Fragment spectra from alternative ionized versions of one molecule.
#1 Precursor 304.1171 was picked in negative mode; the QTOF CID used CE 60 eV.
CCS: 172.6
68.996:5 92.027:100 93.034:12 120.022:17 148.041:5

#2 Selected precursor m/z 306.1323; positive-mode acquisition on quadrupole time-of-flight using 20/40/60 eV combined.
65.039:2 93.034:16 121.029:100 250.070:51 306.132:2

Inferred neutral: 305.1244 from 304.1171 as [M-H]-, 305.1250 from 306.1323 as [M+H]+
{"formula": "C14H18F3NO3", "fragments": "from the [M-H]- precursor, 148.041 C8H6NO2-, 120.022 C7H4O2-, 92.027 C6H4O-, 68.996 CF3-", "smiles": "CC(C)(C)Oc1ccc(C(=O)NCC(O)C(F)(F)F)cc1"}
